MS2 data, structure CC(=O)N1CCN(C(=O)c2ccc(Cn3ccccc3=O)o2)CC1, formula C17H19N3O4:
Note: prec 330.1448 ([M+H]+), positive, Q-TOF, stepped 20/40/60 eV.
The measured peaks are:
**W ≤ 5 %** 112.0764, 153.0668
**M 5–30 %** 81.0343, 83.0612, 125.0719, 207.1139, 330.1456
**S > 30 %** 235.1090
Collision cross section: 168.0
